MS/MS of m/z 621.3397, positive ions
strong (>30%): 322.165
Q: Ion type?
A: [2M+Na]+
Q: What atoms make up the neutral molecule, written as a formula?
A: C16H21N5O
Q: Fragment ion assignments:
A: 322.165 C16H21N5NaO+
Q: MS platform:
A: Bruker timsTOF Pro 2
Q: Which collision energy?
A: 20 eV
Q: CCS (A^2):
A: 251.9
